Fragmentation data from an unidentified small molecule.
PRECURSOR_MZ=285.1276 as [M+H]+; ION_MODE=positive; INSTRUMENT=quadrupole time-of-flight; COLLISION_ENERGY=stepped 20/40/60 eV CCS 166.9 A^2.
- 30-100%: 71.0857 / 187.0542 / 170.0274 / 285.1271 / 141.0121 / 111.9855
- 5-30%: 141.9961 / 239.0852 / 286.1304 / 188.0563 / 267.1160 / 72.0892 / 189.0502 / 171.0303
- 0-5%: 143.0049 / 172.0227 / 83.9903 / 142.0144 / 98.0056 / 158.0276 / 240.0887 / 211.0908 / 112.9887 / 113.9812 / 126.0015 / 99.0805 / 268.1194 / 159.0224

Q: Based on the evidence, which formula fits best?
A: C13H20N2O3S
Q: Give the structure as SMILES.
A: CCOC(=O)c1csc(CNC(=O)C(C)(C)CC)n1
